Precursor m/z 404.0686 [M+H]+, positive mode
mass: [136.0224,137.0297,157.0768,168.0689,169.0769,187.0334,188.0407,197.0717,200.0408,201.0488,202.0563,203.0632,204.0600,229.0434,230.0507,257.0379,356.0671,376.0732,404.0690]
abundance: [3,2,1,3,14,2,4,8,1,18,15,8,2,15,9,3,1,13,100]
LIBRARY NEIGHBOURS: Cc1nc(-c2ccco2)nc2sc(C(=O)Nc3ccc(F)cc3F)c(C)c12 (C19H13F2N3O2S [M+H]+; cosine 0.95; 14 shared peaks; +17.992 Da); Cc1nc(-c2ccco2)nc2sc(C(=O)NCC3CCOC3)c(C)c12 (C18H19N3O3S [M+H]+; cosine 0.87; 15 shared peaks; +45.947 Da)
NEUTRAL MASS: 403.0602
FORMULA: C19H12F3N3O2S
NEUTRAL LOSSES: CO (carbon monoxide) to 376.0732
RDBE: 14
GROUPS: amide, benzene ring, furan, thiophene, pyrimidine, aryl fluoride
SMILES: Cc1nc(-c2ccco2)nc2sc(C(=O)Nc3ccc(F)c(F)c3F)c(C)c12
INSTRUMENT: Bruker timsTOF Pro 2
COLLISION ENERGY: stepped 20/40/60 eV
CCS: 192.5
